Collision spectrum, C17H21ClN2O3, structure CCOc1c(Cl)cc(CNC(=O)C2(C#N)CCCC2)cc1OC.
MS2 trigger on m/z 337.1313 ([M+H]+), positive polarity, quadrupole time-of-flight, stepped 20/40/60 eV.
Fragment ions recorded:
199.0526 [42] [C10H12ClO2+] / 171.0216 [100] [C8H8ClO2+] / 155.9981 [21] [C7H5ClO2+] / 128.0030 [11] [C6H5ClO+] / 121.0286 [2] [C7H5O2+] / 94.0664 [2] [C6H8N+]
